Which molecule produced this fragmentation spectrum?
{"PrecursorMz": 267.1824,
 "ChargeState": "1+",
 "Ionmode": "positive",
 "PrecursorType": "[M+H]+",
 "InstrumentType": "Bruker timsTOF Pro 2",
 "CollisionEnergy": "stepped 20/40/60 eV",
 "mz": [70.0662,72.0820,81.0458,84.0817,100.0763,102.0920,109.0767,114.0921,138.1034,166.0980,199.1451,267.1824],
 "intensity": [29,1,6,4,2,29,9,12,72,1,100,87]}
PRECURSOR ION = C13H23N4O2+
FRAGMENTS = 199.1451 C10H19N2O2+, 138.1034 C7H12N3+, 114.0921 C6H12NO+, 102.0920 C5H12NO+, 70.0662 C4H8N+
DIAGNOSTIC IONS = 100.0763 = methylene-morpholinium
FORMULA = C13H22N4O2
GROUPS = amide, secondary amine, morpholine, pyrazole
SMILES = CC(Cn1cccn1)NCC(=O)N1CCOC(C)C1
